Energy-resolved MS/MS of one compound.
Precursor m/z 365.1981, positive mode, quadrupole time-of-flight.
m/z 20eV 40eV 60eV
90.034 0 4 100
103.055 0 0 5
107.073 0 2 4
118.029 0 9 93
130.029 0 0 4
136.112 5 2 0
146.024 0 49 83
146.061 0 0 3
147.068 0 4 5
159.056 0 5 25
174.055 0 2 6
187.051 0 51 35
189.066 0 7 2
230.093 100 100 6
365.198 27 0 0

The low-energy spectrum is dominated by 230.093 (C12H12N3O2+), the high-energy spectrum by 90.034 (C6H4N+).
{"adduct": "[M+H]+", "fragments": "230.093 C12H12N3O2+, 187.051 C10H7N2O2+, 159.056 C9H7N2O+, 118.029 C7H4NO+, 90.034 C6H4N+", "formula": "C21H24N4O2", "smiles": "c1(N(CC)CCNC(=O)c2cccc(-c3nnc(C)o3)c2)ccccc1C"}
